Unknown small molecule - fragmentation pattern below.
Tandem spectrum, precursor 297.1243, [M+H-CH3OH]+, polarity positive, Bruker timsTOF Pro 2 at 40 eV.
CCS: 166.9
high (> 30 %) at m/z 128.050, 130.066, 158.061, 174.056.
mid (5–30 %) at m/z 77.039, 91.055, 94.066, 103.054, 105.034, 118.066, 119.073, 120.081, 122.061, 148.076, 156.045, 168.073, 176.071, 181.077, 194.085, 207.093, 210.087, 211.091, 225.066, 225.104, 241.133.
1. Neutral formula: C18H20N2O4
2. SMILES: CCc1cccc(C(=O)OC)c1NC(=O)c1noc2c1CCCC2
3. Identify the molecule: methyl 3-ethyl-2-(4,5,6,7-tetrahydro-1,2-benzoxazole-3-amido)benzoate
